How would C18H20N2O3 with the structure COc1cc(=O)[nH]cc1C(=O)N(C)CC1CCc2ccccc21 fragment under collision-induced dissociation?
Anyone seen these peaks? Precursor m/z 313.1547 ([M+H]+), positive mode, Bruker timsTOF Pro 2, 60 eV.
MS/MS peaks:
>30%: [91.0546	96.0446	124.0399	152.0346]
5-30%: [95.0370	116.0624	129.0704	131.0859]
